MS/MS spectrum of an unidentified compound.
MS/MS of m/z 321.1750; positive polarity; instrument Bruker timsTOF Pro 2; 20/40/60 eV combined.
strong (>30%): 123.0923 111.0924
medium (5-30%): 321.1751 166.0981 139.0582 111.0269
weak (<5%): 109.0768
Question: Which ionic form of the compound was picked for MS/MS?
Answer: [M+H]+
Question: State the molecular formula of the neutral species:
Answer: C16H24N4OS
Question: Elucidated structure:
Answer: C(C)(NC(=O)NCc1c(C)nn(C)c1C)c1cc(C)sc1C
